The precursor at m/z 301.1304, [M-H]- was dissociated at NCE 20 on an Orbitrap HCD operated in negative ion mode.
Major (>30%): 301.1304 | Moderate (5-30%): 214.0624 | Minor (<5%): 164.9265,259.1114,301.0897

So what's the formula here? C15H18N4O3. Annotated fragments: 214.0624 C11H8N3O2-. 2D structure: COCCN1CC(C(=O)Nc2ccc3[nH]ncc3c2)CC1=O.
